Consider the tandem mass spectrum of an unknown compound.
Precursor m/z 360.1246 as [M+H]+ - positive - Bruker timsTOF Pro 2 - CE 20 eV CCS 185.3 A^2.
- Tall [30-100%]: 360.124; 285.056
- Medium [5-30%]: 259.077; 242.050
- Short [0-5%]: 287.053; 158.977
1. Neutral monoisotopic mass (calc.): 359.1167
2. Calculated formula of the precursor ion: C16H24Cl2N3O2+
3. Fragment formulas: 285.056 C13H15Cl2N2O+, 259.077 C12H17Cl2N2+, 242.050 C12H14Cl2N+
4. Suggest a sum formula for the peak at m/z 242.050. C12H14Cl2N+
5. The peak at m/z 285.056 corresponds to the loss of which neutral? C3H9NO
6. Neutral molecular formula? C16H23Cl2N3O2
7. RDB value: 6
8. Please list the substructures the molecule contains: alcohol; tertiary amine; urea; benzene ring; piperidine; aryl chloride
9. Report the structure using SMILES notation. O=C(NCCCO)NC1CCN(Cc2ccc(Cl)c(Cl)c2)CC1
